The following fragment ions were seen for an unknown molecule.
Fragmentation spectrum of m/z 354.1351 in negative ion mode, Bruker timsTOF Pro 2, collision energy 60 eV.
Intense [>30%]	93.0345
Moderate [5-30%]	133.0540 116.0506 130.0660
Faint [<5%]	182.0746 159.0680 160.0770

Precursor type [M-H]-; M(neutral) = 354.1351 + 1.0073 = 355.1424 Da.
Formula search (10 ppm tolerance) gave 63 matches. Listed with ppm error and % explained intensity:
C13H21N7O3S -0.8 ppm, 100%
C20H21NO5 +1.1 ppm, 100%
C17H22FNO6 -2.1 ppm, 100%
C21H17N5O -2.6 ppm, 100%
Candidates C20H21NO5 and C21H17N5O share identical fragment coverage; final call C20H21NO5 (+1.1 ppm, RDBE 11).
Fragment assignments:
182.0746 C13H10O-, loss of C7H10NO4
133.0540 C8H7NO-, loss of C12H13O4
130.0660 C9H8N-, loss of C11H12O5
116.0506 C8H6N-, loss of C12H14O5
93.0345 C6H5O-, loss of C14H15NO4
Fragmentation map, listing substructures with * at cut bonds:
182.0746 *c1ccc(COc2ccccc2)cc1
93.0345 *Oc1ccccc1
Formula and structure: C20H21NO5; O=C(O)CC1COCCN1C(=O)c1ccc(COc2ccccc2)cc1
